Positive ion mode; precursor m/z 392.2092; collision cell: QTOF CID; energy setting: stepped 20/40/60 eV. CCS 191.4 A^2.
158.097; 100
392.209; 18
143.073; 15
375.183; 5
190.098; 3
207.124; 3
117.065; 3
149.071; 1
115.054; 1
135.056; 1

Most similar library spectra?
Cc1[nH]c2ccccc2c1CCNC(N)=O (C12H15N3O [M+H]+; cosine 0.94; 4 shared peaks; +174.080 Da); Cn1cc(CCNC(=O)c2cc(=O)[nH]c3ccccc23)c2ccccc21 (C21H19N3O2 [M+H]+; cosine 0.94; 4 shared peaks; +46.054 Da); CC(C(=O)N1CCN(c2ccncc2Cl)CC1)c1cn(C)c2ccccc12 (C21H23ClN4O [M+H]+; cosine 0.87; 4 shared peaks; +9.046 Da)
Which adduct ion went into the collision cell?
[M+H]+
Best-fit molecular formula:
C22H25N5O2
Which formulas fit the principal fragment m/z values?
375.183 C22H23N4O2+, 190.098 C10H12N3O+, 158.097 C11H12N+, 143.073 C10H9N+
Connectivity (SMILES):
O=C(N)c1cccnc1N1CCN(C(=O)C(C)c2cn(C)c3ccccc23)CC1
What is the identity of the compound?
2-{4-[2-(1-methyl-1H-indol-3-yl)propanoyl]piperazin-1-yl}pyridine-3-carboxamide
